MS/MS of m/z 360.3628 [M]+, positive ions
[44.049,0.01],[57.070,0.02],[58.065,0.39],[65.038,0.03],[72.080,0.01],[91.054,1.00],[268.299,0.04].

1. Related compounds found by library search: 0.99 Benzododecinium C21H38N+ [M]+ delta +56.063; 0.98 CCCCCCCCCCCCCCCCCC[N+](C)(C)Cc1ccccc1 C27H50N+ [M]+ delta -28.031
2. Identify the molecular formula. C25H46N+
3. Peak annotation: 268.299 C18H38N+, 91.054 C7H7+, 58.065 C3H8N+
4. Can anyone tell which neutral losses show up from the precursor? C7H8 (toluene) to 268.299
5. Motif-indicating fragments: 91.054 = benzyl/tropylium, 58.065 = dimethyliminium
6. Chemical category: Phenylmethylamines
7. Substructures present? quaternary ammonium, benzene ring, long alkyl chain
8. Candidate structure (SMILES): CCCCCCCCCCCCCCCC[N+](C)(C)Cc1ccccc1
9. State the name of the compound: Cetalkonium
10. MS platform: Orbitrap ID-X
11. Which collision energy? NCE 60%
